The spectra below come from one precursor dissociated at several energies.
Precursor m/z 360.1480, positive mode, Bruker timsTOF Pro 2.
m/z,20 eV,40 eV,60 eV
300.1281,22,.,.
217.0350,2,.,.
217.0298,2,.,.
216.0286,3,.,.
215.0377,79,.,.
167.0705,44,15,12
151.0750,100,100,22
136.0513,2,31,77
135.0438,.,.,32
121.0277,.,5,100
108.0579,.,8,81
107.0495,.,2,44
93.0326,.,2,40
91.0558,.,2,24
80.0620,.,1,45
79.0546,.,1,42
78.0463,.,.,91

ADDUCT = [M+H]+
FRAGMENTS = 300.1281 C14H22NO4S+, 215.0377 C9H11O4S+, 151.0750 C9H11O2+, 136.0513 C8H8O2+, 135.0438 C8H7O2+, 108.0579 C7H8O+, 107.0495 C7H7O+, 93.0326 C6H5O+
FORMULA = C16H25NO6S
SMILES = CCCC(C)(NS(=O)(=O)c1cc(OC)c(OC)cc1C)C(=O)OC
